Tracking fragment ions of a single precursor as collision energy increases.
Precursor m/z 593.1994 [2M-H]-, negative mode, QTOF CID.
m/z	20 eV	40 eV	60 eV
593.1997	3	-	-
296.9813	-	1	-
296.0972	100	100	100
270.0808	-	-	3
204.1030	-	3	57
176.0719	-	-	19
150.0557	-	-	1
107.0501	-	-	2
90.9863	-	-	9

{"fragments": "296.0972 C14H18NO4S-; 204.1030 C12H14NO2-; 176.0719 C10H10NO2-", "formula": "C14H19NO4S", "smiles": "Cc1ccc(C(=O)N2CCS(=O)(=O)C(C)(C)C2)cc1O"}
